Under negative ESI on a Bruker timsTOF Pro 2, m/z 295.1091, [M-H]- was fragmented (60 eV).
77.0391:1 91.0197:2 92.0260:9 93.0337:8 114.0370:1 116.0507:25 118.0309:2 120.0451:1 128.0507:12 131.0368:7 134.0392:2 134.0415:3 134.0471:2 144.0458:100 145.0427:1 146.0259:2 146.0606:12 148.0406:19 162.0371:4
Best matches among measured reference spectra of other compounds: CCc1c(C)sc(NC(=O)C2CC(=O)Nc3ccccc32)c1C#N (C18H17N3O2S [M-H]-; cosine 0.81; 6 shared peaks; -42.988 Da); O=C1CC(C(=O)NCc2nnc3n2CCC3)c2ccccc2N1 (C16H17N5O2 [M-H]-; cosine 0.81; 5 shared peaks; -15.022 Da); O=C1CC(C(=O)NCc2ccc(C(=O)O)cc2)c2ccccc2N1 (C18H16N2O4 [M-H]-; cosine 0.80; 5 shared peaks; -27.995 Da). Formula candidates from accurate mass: C17H16N2O3 (+1.0 ppm), C14H20ClF3O (+3.0 ppm), C17H16F4 (-8.2 ppm); 35 CHNOPSFCl formulas within 10 ppm. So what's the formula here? C17H16N2O3. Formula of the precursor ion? C17H15N2O3-. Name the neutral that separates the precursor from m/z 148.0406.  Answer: C9H9NO. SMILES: O=C1CC(CNC(=O)c2cccc(O)c2)c2ccccc2N1.
